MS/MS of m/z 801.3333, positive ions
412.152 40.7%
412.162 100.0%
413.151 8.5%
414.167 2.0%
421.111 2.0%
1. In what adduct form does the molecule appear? [2M+Na]+
2. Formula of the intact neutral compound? C21H22F3N3O
3. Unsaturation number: 11
4. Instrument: Bruker timsTOF Pro 2
5. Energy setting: 40 eV
6. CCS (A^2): 279.0
